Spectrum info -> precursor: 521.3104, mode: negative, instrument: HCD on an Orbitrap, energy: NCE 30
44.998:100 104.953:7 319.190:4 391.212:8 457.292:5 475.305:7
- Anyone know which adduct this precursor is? [M+HCOO]-
- Monoisotopic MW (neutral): 476.3138
- Elemental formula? C28H44O6
- Annotated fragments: 475.305 C28H43O6-; 457.292 C28H41O5-; 391.212 C22H31O6-; 319.190 C19H27O4-
- Superclass/class: Bile acids, alcohols and derivatives
- Translate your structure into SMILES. C=C(CC(O)C(C)(O)C1CCC2(O)C3=CC(=O)C4CC(O)C(O)CC4(C)C3CCC12C)C(C)C
- Name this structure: Ergosta-7,24(28)-dien-6-one, 2,3,14,20,22-pentahydroxy-, (2beta,3beta,5beta,22R)-
